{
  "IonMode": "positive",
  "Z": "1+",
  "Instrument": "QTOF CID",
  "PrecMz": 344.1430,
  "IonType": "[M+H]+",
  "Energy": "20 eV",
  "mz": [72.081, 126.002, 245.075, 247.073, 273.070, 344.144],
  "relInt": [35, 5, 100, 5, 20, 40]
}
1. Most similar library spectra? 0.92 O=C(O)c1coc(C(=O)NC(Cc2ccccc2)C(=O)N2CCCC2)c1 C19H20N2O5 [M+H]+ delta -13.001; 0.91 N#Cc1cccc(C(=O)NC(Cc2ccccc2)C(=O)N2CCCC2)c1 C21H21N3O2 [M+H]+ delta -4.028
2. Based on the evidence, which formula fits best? C18H21N3O2S
3. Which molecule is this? 4-methyl-N-[1-oxo-3-phenyl-1-(pyrrolidin-1-yl)propan-2-yl]-1,3-thiazole-5-carboxamide
4. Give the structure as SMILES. Cc1ncsc1C(=O)NC(Cc1ccccc1)C(=O)N1CCCC1
